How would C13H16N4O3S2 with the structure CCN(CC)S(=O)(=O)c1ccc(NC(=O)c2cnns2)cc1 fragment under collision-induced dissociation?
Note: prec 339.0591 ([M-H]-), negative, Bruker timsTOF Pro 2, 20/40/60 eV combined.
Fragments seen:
84.987 (rel. 13) 91.043 (rel. 15)
107.038 (rel. 22) 115.043 (rel. 25)
131.038 (rel. 23) 147.015 (rel. 20)
155.004 (rel. 22) 179.004 (rel. 7)
227.087 (rel. 38) 251.086 (rel. 47)
283.059 (rel. 2) 339.060 (rel. 100)
CCS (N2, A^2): 178.5
